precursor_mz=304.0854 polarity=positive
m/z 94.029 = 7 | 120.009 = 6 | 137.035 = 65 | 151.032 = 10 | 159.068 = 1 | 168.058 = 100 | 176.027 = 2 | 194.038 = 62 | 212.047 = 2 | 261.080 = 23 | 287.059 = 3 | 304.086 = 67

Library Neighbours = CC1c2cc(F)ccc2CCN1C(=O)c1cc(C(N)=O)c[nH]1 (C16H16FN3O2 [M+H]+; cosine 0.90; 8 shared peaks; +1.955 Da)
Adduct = [M+H]+
Neutral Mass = 303.0775
Candidate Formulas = C11H15FN3O4P (-1.0 ppm), C15H14ClN3O2 (+2.2 ppm), C9H19Cl2N3O4 (+9.4 ppm); 50 CHNOPSFCl formulas within 10 ppm
Formula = C15H14ClN3O2
Precursor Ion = C15H15ClN3O2+
Smiles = NC(=O)c1c[nH]c(C(=O)N2CCc3c(Cl)cccc3C2)c1
Instrument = Bruker timsTOF Pro 2
Collision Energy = 20 eV
Ccs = 178.6
